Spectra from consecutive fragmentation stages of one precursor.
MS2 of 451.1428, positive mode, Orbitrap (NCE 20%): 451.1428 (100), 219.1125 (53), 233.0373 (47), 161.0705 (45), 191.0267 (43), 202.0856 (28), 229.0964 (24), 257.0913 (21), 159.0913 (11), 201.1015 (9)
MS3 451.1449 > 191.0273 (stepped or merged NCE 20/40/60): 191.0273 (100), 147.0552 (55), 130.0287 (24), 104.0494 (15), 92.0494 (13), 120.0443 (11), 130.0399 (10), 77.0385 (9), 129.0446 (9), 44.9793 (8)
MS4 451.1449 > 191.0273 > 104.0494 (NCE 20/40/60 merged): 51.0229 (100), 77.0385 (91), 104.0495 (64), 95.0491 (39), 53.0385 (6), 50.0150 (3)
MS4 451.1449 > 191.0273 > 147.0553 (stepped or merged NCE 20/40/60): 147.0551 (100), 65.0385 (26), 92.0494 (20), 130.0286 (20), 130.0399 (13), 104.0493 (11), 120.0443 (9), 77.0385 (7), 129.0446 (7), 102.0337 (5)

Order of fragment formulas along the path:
C23H23N4O4S+ -(C14H16N2O3)-> C9H7N2OS+ -(CS)-> C8H7N2O+
ADDUCT	[M+H]+
FORMULA	C23H22N4O4S
SMILES	O(C)C(=O)C(Cc1c[nH]c2ccccc12)NC(=O)CSCc1nc(=O)c2ccccc2[nH]1
NAME	methyl rac-(2S)-3-(1H-indol-3-yl)-2-[[2-[(4-oxo-3H-quinazolin-2-yl)methylsulfanyl]acetyl]amino]propanoate
